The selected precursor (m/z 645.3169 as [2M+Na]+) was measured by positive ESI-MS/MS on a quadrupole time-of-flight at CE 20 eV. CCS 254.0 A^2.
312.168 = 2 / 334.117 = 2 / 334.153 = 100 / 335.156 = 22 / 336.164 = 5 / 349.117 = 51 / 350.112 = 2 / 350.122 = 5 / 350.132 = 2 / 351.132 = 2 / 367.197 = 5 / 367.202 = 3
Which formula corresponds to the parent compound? C18H21N3O2
